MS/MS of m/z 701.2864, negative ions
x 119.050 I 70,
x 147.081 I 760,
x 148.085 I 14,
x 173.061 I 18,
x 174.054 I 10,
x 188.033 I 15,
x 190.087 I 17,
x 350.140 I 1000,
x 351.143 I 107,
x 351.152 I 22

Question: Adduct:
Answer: [2M-H]-
Question: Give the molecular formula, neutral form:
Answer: C21H21NO4
Question: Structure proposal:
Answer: O=C(NC1(c2ccc3c(c2)OCO3)CC1)C1CCCc2c(O)cccc21
Question: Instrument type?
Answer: Bruker timsTOF Pro 2
Question: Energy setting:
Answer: 60 eV
Question: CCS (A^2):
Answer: 261.0
